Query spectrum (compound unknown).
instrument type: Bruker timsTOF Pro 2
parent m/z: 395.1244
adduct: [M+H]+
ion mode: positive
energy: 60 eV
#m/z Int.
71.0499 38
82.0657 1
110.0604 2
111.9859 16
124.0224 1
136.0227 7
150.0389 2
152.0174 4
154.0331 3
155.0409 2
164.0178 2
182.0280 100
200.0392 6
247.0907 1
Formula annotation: C19H20F2N2O3S
Structure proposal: O=C(c1csc(C2CCCO2)n1)N1CCC(Oc2ccc(F)cc2F)CC1
What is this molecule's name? 4-(2,4-difluorophenoxy)-1-[2-(oxolan-2-yl)-1,3-thiazole-4-carbonyl]piperidine
